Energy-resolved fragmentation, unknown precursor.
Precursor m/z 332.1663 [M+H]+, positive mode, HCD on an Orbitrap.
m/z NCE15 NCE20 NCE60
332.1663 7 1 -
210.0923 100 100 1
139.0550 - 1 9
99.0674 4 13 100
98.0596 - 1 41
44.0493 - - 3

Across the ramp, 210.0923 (C11H13FNO2+) is the base peak at the low end and 99.0674 (C5H9NO+) at the high end.
fragments	210.0923 C11H13FNO2+; 99.0674 C5H9NO+; 98.0596 C5H8NO+
formula	C19H22FNO3
smiles	Cc1cc(C)cc(OCCNC(=O)C(C)Oc2ccccc2F)c1
